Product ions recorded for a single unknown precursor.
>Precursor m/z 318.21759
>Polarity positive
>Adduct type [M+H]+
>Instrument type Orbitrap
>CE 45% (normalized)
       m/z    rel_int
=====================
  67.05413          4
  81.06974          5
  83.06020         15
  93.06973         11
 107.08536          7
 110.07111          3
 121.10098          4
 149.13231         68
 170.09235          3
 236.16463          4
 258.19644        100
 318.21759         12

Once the [M+H]+ adduct is accounted for, M = 318.21759 - 1.0073 = 317.2103 Da.
Tolerance 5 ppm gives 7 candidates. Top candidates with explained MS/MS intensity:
C18H27N3O2 0.0 ppm, 100%
C11H27N9S -2.2 ppm, 54%
C11H24FN9O +4.8 ppm, 97%
m/z 236.16463 fits C14H22NO2+ from C18H27N3O2 but has no sub-formula in C11H24FN9O.
The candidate C18H27N3O2 wins on explained fragment intensity; error 0.0 ppm, RDBE 7.
Formulas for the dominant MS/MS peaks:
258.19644 C16H24N3+, loss of C2H4O2
149.13231 C11H17+, loss of C7H11N3O2
107.08536 C8H11+, loss of C10H17N3O2
93.06973 C7H9+, loss of C11H19N3O2
83.06020 C4H7N2+, loss of C14H21NO2
Portions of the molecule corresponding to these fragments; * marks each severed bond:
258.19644 *C(CC1C=NC=N1)NCC12CC3CC(CC(C3)C1)C2
149.13231 *CC12CC3CC(CC(C3)C1)C2
83.06020 *CC1C=NC=N1
Compound: M2 ion channel blocker. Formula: C18H27N3O2. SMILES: COC(=O)C(CC1C=NC=N1)NCC12CC3CC(CC(C3)C1)C2.
